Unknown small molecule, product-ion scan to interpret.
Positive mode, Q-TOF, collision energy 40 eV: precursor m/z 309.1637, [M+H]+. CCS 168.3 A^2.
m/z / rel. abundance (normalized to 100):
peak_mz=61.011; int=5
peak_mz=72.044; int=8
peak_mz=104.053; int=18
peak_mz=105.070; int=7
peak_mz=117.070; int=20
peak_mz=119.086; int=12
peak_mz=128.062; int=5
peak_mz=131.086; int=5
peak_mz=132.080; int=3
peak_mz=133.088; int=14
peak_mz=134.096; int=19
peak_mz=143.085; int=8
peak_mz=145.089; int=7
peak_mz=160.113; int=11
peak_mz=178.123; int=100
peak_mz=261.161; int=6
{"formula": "C16H24N2O2S", "groups": "amide, primary amine, thioether, benzene ring, morpholine", "name": "2-amino-1-[2-(2-methylphenyl)morpholin-4-yl]-4-(methylsulfanyl)butan-1-one", "smiles": "CSCCC(N)C(=O)N1CCOC(c2ccccc2C)C1"}
